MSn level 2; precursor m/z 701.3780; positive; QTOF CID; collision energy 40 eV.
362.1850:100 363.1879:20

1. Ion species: [2M+Na]+
2. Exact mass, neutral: 339.1947
3. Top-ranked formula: C20H25N3O2
4. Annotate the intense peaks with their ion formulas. 362.1850 C20H25N3NaO2+
